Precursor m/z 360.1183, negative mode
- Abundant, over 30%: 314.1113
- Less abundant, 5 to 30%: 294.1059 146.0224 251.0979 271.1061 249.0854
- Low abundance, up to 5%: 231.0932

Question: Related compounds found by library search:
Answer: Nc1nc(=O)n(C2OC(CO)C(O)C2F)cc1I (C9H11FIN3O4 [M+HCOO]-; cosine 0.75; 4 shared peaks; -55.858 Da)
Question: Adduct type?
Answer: [M+HCOO]-
Question: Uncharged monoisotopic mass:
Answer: 315.1195
Question: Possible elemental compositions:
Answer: C14H16F3N3O2 (+2.0 ppm), C12H13N9O2 (+2.8 ppm), C11H18ClN7O2 (-3.0 ppm), C9H17N9O2S (-7.9 ppm); 44 CHNOPSFCl formulas within 10 ppm
Question: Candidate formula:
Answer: C14H16F3N3O2
Question: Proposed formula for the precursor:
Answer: C15H17F3N3O4-
Question: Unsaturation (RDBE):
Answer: 7
Question: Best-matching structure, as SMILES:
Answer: CC1CCC(C(N)=O)CN1C(=O)c1ccc(C(F)(F)F)nc1
Question: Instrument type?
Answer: Bruker timsTOF Pro 2
Question: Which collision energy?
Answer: 20/40/60 eV combined
Question: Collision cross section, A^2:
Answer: 177.5
